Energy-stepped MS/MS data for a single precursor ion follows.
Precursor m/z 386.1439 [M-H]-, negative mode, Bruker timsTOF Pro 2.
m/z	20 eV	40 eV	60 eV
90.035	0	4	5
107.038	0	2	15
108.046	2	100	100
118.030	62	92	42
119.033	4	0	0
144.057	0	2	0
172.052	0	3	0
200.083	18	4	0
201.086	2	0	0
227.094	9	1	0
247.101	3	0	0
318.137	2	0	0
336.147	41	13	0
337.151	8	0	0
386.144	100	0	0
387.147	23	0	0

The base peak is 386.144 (C19H18F2N5O2-) when the collision energy is low and 108.046 (C6H6NO-) when it is high.
Peak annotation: 336.147 C18H18N5O2-, 200.083 C11H10N3O-, 118.030 C7H4NO-, 108.046 C6H6NO-
Predicted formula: C19H19F2N5O2
Which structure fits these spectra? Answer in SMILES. N#Cc1ccnc(N2CCN(CC(=O)Nc3ccccc3OC(F)F)CC2)c1
